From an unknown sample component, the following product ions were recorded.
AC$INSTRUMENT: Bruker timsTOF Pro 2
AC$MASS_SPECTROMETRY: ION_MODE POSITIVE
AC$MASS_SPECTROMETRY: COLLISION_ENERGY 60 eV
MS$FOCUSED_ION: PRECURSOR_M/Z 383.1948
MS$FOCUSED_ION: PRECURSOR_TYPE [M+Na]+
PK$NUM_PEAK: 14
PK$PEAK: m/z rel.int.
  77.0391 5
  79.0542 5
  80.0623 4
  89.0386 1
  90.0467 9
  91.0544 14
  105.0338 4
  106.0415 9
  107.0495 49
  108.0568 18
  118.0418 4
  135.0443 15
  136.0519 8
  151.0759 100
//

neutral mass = 360.2049
precursor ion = C20H28N2NaO4+
fragments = 151.0759 C9H11O2+, 108.0568 C7H8O+, 107.0495 C7H7O+
diagnostic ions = 107.0495 = hydroxybenzyl; 91.0544 = benzyl/tropylium; 77.0391 = phenyl
formula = C20H28N2O4
rdbe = 8
groups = ester; methoxy; benzene ring; pyrazole
smiles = COc1ccc(COC(=O)c2cc(C(C)C)n(C(C)(C)C)n2)cc1OC
